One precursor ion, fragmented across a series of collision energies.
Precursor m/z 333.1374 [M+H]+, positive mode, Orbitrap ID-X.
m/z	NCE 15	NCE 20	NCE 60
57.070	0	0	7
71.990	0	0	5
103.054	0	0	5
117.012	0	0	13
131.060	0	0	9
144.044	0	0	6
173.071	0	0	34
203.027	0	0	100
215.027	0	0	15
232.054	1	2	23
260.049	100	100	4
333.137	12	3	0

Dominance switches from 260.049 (C12H10N3O2S+) to 203.027 (C10H7N2OS+) across the collision energy range.
1. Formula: C16H20N4O2S
2. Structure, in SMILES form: CC(C)(C)NC(=O)CSc1nc(=O)c(-c2ccccc2)c(N)[nH]1
